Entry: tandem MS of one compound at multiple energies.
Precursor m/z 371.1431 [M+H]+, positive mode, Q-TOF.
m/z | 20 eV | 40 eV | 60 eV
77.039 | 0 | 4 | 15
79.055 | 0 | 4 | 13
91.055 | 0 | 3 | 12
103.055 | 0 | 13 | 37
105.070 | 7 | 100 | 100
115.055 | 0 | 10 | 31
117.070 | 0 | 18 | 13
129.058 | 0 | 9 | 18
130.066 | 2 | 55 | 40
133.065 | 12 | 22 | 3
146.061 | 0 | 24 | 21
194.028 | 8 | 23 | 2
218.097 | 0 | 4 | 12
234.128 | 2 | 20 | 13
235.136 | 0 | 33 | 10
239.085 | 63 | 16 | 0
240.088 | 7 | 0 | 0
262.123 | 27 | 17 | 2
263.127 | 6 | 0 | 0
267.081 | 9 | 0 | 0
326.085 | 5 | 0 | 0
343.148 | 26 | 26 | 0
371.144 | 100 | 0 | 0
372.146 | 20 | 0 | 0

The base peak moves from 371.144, C20H23N2O3S+, at the lowest energy to 105.070, C8H9+, at the highest.
fragments: 343.148 C19H23N2O2S+; 262.123 C18H16NO+; 234.128 C17H16N+; 218.097 C16H12N+; 194.028 C9H8NO2S+; 146.061 C9H8NO+; 133.065 C9H9O+; 130.066 C9H8N+
formula: C20H22N2O3S
smiles: CN(C)S(=O)(=O)c1cccc2c1CCN(C(=O)C1Cc3ccccc31)C2
